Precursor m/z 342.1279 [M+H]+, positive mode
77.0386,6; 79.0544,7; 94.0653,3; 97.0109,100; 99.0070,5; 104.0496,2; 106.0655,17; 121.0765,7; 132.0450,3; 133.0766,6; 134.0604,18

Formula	C18H19N3O2S
Fragments	134.0604 C8H8NO+, 106.0655 C7H8N+, 97.0109 C5H5S+
Smiles	c1cc(C)c(NC(=O)Cc2cccs2)c(-c2nc(C(C)C)no2)c1
Instrument	Bruker timsTOF Pro 2
Collision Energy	60 eV
Ccs	175.2
